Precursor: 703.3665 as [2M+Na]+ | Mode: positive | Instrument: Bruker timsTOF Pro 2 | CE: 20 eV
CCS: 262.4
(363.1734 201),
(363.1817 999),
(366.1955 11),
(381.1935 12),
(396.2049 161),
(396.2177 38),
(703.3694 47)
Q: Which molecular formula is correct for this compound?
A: C19H24N4O2
